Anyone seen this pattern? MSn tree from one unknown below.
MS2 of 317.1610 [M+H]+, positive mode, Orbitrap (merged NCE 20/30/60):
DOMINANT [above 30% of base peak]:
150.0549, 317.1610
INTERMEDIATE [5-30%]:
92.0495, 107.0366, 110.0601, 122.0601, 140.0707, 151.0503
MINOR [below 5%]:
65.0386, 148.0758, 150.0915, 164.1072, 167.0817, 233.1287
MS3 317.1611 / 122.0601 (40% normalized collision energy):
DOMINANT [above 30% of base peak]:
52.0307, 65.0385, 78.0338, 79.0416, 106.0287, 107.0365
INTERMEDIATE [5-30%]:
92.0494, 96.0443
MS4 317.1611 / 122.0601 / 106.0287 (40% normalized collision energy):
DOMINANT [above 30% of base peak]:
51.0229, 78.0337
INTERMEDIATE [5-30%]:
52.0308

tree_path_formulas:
C16H21N4O3+, minus C9H13N3O2 gives C7H8NO+, minus CH4 gives C6H4NO+
Q: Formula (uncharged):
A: C16H20N4O3
Q: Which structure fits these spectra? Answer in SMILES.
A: c1ncc(C(=O)NC2CCCC2Oc2cn[nH]c2)c(C)c1OC
